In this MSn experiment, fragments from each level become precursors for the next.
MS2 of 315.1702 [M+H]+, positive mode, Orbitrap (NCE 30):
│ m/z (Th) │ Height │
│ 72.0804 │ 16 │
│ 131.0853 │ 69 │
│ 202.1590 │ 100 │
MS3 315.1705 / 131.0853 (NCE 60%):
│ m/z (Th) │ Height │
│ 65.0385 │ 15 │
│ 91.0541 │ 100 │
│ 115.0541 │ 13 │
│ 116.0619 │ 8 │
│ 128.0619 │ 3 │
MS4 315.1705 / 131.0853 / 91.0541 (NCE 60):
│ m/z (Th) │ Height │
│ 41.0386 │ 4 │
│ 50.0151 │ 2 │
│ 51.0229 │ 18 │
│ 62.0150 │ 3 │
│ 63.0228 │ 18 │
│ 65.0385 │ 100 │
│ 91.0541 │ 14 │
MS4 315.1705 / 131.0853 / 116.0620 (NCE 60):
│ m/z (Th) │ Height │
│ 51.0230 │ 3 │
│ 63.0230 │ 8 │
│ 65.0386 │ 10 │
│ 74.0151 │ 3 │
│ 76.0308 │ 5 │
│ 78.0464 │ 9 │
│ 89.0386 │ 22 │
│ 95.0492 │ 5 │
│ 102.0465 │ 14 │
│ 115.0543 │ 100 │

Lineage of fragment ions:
C18H23N2O3+, minus C8H12N2O3 gives C10H11+, minus C3H4 gives C7H7+
C18H23N2O3+, minus C8H12N2O3 gives C10H11+, minus CH3 gives C9H8+
- Which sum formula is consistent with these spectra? C18H22N2O3
- Give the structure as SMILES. C1c2ccccc2CCC1N(CCC)Cc1nc(C(=O)O)co1
